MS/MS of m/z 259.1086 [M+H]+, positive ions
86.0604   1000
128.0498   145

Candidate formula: C14H14N2O3
What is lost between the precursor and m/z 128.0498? C5H9NO3
Predicted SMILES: n1ccc2ccccc2c1C(=O)OCCCC(N)=O
Which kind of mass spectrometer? Bruker timsTOF Pro 2
Energy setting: 40 eV
Collision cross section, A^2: 152.1
